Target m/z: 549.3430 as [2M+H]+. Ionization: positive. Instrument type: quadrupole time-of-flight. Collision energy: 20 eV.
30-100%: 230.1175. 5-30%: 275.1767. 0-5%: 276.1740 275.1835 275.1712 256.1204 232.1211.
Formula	C16H22N2O2
Groups	amide, benzene ring
Smiles	CN(C)C(=O)CN(C)C(=O)c1ccc2c(c1)CCCC2
